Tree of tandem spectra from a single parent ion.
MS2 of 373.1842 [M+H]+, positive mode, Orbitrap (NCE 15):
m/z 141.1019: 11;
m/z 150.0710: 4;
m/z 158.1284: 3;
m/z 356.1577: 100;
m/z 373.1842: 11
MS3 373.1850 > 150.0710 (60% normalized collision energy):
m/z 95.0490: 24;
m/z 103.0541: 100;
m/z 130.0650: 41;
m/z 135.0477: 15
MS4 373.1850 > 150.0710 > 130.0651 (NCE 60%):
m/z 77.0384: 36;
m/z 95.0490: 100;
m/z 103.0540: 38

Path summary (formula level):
C17H24F3N4O2+ -(C8H15F2N3O2)-> C9H9FN+ -(FH)-> C9H8N+
Q: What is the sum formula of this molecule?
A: C17H23F3N4O2
Q: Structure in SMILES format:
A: C1CCN(C(=O)NCCc2ccccc2C(F)(F)F)CC1CNC(N)=O
